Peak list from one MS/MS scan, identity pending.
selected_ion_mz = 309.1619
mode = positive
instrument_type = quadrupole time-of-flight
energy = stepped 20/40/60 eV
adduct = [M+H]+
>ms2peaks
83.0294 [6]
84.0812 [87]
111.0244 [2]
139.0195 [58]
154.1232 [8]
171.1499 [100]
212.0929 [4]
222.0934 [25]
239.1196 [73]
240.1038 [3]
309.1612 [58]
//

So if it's [M+H]+, the molecule itself is 309.1619 - 1.0073 = 308.1546 Da.
Elemental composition C16H21FN2O3 (+3.3 ppm, RDBE 7), picked from 30 formulas within 10 ppm.
Assign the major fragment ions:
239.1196 C12H16FN2O2+, loss of C4H6O
222.0934 C12H13FNO2+, loss of C4H9NO
171.1499 C9H19N2O+, loss of C7H3FO2
154.1232 C9H16NO+, loss of C7H6FNO2
139.0195 C7H4FO2+, loss of C9H18N2O
84.0812 C5H10N+, loss of C11H12FNO3; tetrahydropyridinium (piperidine type)
83.0294 C5H4F+, loss of C11H18N2O3
Structural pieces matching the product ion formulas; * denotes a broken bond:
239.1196 *NC1CCCN(C(=O)c2c(O)cccc2F)C1
222.0934 *C1CCCN(C(=O)c2c(O)cccc2F)C1
171.1499 *N1CCCC(NC(=O)C(C)C)C1
154.1232 *CCCC(C*)NC(=O)C(C)C
Structure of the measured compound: N-[1-(2-fluoro-6-hydroxybenzoyl)piperidin-3-yl]-2-methylpropanamide, C16H21FN2O3, CC(C)C(=O)NC1CCCN(C(=O)c2c(O)cccc2F)C1.
